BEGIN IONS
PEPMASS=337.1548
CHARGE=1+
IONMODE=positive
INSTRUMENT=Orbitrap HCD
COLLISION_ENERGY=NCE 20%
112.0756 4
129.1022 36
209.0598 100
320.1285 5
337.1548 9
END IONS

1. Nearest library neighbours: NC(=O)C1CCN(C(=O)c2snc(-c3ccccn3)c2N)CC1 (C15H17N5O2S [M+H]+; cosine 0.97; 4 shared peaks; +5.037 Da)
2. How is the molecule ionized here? [M+H]+
3. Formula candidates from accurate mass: C20H20N2O3 (+0.4 ppm), C13H26ClN4O2P (-2.0 ppm), C8H23F2N6O4P (-3.3 ppm), C15H29ClN2S2 (+4.3 ppm); 27 CHNOPSFCl formulas within 5 ppm
4. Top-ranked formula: C20H20N2O3
5. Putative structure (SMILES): NC(=O)C1CCCN(C(=O)Cc2cc3c(ccc4ccccc43)o2)C1
6. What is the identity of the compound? 1-(2-{naphtho[2,1-b]furan-2-yl}acetyl)piperidine-3-carboxamide
